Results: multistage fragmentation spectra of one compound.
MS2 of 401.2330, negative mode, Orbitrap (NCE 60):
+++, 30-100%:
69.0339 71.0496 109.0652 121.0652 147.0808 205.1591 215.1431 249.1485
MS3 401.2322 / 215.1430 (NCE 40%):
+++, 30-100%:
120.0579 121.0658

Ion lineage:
C24H33O5-, minus C9H14O4 gives C15H19O-
How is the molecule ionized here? [M-H]-
Composition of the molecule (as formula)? C24H34O5
Proposed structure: CC(CCC(=O)O)C1CCC2C3C(=O)CC4CC(=O)CCC4(C)C3CC(=O)C12C
Record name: dehydrocholic acid
